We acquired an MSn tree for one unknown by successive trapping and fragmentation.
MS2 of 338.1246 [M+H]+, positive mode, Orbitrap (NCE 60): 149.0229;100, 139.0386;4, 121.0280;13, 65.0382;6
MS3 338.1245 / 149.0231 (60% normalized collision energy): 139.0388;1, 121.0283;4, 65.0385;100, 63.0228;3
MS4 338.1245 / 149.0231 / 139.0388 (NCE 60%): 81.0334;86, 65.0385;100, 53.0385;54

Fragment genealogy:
C17H16N5O3+, minus C9H11N5 gives C8H5O3+
Formula	C17H15N5O3
Smiles	Cn1cc(-c2nccnc2CNC(=O)c2ccc3c(c2)OCO3)cn1
